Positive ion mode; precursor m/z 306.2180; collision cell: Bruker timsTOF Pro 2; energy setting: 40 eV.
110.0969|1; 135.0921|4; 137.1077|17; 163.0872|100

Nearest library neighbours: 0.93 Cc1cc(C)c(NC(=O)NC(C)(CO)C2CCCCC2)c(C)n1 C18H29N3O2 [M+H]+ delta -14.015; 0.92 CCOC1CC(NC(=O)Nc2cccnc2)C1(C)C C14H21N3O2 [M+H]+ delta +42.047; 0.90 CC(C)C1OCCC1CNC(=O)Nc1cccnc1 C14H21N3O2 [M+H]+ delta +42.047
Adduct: [M+H]+
Calculate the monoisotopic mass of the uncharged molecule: 305.2103
Write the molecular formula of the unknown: C17H27N3O2
Contained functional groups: methoxy, urea, pyridine
Predicted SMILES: COC1(C)CC(NC(=O)Nc2c(C)cc(C)nc2C)C1(C)C
